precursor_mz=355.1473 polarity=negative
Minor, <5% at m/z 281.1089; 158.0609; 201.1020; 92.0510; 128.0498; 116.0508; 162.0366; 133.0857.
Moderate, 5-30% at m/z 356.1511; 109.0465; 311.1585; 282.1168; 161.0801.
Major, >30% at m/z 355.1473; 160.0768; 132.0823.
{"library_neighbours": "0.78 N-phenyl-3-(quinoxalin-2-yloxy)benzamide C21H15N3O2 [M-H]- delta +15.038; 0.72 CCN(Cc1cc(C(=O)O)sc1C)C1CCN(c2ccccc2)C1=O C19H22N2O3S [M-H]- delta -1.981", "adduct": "[M-H]-", "formula": "C20H21FN2O3", "precursor_ion": "C20H20FN2O3-", "smiles": "c1(CN(CC)C2CCN(c3ccccc3)C2=O)ccc(C(=O)O)cc1F", "instrument": "Bruker timsTOF Pro 2", "collision_energy": "stepped 20/40/60 eV", "ccs": "192.2"}
